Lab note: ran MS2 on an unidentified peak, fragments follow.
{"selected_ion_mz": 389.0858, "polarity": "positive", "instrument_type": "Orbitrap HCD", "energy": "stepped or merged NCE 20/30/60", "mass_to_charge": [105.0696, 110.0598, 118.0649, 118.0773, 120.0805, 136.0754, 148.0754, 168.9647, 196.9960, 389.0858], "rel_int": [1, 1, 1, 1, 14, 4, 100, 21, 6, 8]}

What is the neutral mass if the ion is [M+H]+? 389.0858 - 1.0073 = 388.0785 Da.
Allowing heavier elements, C19H21BrN2O2 fits at -0.3 ppm (RDBE 10).
Assigned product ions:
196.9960 C9H10Br+, loss of C10H12N2O2
148.0754 C9H10NO+, loss of C10H12BrNO
136.0754 C8H10NO+, loss of C11H12BrNO
120.0805 C8H10N+, loss of C11H12BrNO2
Identified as C1CCc2[nH]c(=O)c(CNC(=O)C(C)(C)c3ccccc3Br)cc21 (molecular formula C19H21BrN2O2).
